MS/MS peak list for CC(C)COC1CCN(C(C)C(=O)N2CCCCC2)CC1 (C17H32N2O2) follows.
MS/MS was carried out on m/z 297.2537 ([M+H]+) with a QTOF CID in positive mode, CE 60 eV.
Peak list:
68.0498 6 C4H6N+
71.0492 6 C4H7O+
79.0542 10 C6H7+
81.0700 28 C6H9+
82.0657 24 C5H8N+
84.0811 29 C5H10N+
98.0970 6 C6H12N+
108.0823 4 C7H10N+
110.0971 62 C7H12N+
112.1127 17 C7H14N+
128.1079 100 C7H14NO+
184.1695 10 C11H22NO+
